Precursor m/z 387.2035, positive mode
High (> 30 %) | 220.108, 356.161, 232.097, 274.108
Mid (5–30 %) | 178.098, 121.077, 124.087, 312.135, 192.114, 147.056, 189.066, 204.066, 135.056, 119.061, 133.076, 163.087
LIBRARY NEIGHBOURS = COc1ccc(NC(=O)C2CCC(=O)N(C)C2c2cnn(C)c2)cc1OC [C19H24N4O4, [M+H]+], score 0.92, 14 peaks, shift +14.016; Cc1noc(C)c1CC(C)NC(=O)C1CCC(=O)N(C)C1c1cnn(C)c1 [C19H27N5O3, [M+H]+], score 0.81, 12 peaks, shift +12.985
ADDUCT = [M+H]+
FORMULA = C20H26N4O4
PRECURSOR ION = C20H27N4O4+
NEUTRAL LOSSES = CH5N (methylamine) to 356.161
SMILES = CCOc1ccc(NC(=O)C2CCC(=O)N(C)C2c2cnn(C)c2)cc1OC
INSTRUMENT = Bruker timsTOF Pro 2
COLLISION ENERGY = 20/40/60 eV combined
CCS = 197.5
